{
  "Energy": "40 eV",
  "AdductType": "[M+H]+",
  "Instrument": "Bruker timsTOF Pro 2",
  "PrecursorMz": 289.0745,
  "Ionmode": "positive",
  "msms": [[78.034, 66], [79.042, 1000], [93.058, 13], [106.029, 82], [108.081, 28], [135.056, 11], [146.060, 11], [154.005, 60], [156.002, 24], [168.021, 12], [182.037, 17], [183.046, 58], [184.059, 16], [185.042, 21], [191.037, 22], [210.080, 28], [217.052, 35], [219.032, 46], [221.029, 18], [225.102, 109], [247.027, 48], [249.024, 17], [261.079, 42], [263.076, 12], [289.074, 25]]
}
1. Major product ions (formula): 261.079 C14H14ClN2O+; 247.027 C12H8ClN2O2+; 225.102 C14H13N2O+; 219.032 C11H8ClN2O+; 154.005 C7H5ClNO+; 106.029 C6H4NO+; 79.042 C5H5N+; 78.034 C5H4N+
2. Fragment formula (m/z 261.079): C14H14ClN2O+
3. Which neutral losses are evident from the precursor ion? CO (carbon monoxide) to 261.079
4. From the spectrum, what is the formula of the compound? C15H13ClN2O2
5. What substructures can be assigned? amide; benzene ring; pyridine; aryl chloride
6. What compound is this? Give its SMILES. CC1CN(C(=O)c2ccncc2)c2cccc(Cl)c2O1
